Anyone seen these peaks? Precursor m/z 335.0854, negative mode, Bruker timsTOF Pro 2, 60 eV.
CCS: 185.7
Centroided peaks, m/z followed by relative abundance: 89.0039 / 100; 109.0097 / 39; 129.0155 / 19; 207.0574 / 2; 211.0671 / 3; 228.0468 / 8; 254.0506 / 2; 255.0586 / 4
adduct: [M-H]-
formula: C16H14F2N2O4
smiles: COC(=O)N(C)c1ccc(NC(=O)c2c(F)ccc(O)c2F)cc1
name: methyl N-[4-(2,6-difluoro-3-hydroxybenzamido)phenyl]-N-methylcarbamate
